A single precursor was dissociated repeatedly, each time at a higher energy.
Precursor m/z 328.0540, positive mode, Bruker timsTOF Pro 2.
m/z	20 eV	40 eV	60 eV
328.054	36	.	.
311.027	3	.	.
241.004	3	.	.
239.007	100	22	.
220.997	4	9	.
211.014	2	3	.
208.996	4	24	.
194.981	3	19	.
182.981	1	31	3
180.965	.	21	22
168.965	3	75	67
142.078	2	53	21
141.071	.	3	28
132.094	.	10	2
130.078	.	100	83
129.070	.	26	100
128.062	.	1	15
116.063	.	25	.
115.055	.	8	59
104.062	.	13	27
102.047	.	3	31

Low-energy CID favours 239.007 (C11H12BrO+), whereas high-energy CID favours 129.070 (C10H9+).
Which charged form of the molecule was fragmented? [M+H]+
Which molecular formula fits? C14H18BrNO3
What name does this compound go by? 4-(3-bromophenyl)-N-(2-hydroxyethyl)oxane-4-carboxamide
Structure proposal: O=C(NCCO)C1(c2cccc(Br)c2)CCOCC1
